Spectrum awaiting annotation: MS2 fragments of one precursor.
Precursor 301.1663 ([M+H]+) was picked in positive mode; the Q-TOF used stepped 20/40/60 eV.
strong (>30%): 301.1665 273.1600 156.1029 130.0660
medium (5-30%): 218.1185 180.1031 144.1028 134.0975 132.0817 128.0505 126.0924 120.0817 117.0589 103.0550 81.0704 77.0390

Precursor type [M+H]+; M(neutral) = 301.1663 - 1.0073 = 300.1590 Da.
Got 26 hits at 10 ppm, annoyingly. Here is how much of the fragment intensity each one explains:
C16H20N4O2 +1.3 ppm, 83%
C13H21FN4O3 -2.5 ppm, 58%
C9H17FN10O +6.5 ppm, 69%
C14H19F3N4 +9.5 ppm, 60%
Result: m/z 156.1029 explained (C8H14NO2+, C16H20N4O2); not explained (C9H17FN10O).
Selected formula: C16H20N4O2 (error +1.3 ppm, RDBE 9).
Here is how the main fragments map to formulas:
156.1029 C8H14NO2+, loss of C8H7N3
144.1028 C7H14NO2+, loss of C9H7N3
126.0924 C7H12NO+, loss of C9H9N3O
120.0817 C8H10N+, loss of C8H11N3O2
81.0704 C6H9+, loss of C10H12N4O2
77.0390 C6H5+, loss of C10H16N4O2; phenyl
Observed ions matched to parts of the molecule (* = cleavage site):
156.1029 *CN1CCCC1CCC(=O)O
144.1028 *N1CCCC1CCC(=O)O
126.0924 *C(=O)CCC1CCCN1*
77.0390 *c1ccccc1
What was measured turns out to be O=C(O)CCC1CCCN1Cc1cn(-c2ccccc2)nn1, i.e. C16H20N4O2.
